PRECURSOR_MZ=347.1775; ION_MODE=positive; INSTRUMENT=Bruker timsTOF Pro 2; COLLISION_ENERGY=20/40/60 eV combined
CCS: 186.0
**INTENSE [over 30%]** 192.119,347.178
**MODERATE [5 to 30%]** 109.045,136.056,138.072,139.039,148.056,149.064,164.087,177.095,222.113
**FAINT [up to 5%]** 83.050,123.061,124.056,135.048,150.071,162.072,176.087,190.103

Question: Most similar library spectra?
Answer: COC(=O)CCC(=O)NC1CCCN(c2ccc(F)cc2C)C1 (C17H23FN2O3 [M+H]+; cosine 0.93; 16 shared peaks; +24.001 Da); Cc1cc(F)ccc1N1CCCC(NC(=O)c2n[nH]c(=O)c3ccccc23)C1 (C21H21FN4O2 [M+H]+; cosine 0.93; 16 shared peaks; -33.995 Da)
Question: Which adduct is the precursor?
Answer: [M+H]+
Question: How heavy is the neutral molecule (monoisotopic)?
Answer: 346.1693
Question: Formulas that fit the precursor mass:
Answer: C14H26F4N2OS (+0.1 ppm), C19H23FN2O3 (+2.8 ppm), C11H22N8O5 (-3.2 ppm), C14H21F3N6O (-7.7 ppm); 56 CHNOPSFCl formulas within 10 ppm
Question: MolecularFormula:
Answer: C19H23FN2O3
Question: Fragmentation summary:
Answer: 192.119 C12H15FN+; 139.039 C7H7O3+; 136.056 C8H7FN+
Question: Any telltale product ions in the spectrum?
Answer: 109.045 = fluorobenzyl
Question: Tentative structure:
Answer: Cc1cc(F)ccc1N1CCCC(NC(=O)c2oc(CO)cc2C)C1
